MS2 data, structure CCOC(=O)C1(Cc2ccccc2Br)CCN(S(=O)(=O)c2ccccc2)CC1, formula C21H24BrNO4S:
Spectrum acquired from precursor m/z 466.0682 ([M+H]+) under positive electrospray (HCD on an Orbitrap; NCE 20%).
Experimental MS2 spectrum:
| peak | m/z | intensity [%] | annotation |
| :--- | :--- | :--- | :--- |
| 1 | 466.0677 | 31 | C21H25BrNO4S+ |
| 2 | 392.0310 | 100 | C18H19BrNO2S+ |
| 3 | 235.0112 | 17 | C12H12Br+ |
| 4 | 170.0265 | 19 | C7H8NO2S+ |
